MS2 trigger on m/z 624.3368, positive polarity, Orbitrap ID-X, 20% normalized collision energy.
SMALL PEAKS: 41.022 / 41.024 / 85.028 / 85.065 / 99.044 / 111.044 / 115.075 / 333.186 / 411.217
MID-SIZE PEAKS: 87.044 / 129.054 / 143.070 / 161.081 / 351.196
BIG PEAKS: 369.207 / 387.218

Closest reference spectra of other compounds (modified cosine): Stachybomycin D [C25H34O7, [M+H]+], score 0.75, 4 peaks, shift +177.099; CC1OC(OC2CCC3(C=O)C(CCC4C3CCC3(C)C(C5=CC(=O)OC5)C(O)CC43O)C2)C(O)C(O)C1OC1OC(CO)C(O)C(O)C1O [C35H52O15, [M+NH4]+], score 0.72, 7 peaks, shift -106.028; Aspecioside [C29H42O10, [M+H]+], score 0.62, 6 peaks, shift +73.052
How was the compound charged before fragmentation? [M+NH4]+
Formula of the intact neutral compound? C32H46O11
Assign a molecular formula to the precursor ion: C32H50NO11+
Annotate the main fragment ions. 387.218 C23H31O5+, 369.207 C23H29O4+, 143.070 C7H11O3+
Proposed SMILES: COC1C(O)C(C)OC(OC2C=C3C(OC(C)=O)CC4(O)C(CCC5(C)C(C6=CC(=O)OC6)CCC54O)C3(C)CC2)C1O
